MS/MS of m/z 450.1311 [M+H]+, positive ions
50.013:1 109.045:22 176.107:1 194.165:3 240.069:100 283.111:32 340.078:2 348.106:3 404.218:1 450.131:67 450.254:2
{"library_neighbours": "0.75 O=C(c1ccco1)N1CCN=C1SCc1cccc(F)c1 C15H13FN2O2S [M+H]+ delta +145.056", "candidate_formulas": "C21H24FN3O3S2 (-1.1 ppm), C18H22F3N3O5S (+1.3 ppm), C15H29ClFN3O5S2 (+3.8 ppm), C12H25Cl2F4N5O4 (+4.1 ppm); 129 CHNOPSFCl formulas within 5 ppm", "formula": "C21H24FN3O3S2", "groups": "amide; sulfonamide; thioether; benzene ring; aryl fluoride", "smiles": "CCN(CC)S(=O)(=O)c1ccc(C(=O)N2CCN=C2SCc2cccc(F)c2)cc1", "instrument": "Orbitrap ID-X", "collision_energy": "NCE 20%"}
